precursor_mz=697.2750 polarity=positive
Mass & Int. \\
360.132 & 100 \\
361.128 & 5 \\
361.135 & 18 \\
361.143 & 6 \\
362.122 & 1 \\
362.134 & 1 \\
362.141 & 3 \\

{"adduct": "[2M+Na]+", "formula": "C19H19N3O3", "instrument": "Bruker timsTOF Pro 2", "collision_energy": "20 eV", "ccs": "245.8"}
